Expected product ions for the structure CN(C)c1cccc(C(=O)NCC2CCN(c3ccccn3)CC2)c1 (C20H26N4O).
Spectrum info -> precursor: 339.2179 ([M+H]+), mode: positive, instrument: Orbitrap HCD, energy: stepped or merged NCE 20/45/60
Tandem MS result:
42.034 47
79.054 44
105.057 22
107.060 20
120.080 502
138.091 141
148.075 897
175.123 74
339.218 999
